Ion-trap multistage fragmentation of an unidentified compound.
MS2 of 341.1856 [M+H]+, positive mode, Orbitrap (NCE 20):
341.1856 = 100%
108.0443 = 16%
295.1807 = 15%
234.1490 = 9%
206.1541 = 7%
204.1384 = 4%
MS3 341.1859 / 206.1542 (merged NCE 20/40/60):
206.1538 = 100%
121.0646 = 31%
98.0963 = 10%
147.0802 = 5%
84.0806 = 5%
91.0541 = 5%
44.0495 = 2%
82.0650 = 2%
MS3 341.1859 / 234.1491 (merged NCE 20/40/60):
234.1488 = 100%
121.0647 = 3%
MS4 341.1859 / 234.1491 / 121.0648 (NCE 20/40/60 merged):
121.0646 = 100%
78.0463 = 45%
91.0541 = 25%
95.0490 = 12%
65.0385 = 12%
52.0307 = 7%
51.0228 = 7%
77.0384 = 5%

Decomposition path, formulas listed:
C20H25N2O3+, minus C7H5NO2 gives C13H20NO+
C20H25N2O3+, minus C6H5NO gives C14H20NO2+, minus C6H11NO gives C8H9O+
Q: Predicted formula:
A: C20H24N2O3
Q: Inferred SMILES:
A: COc1ccc(CC2CCN(C(=O)C(O)c3cccnc3)CC2)cc1
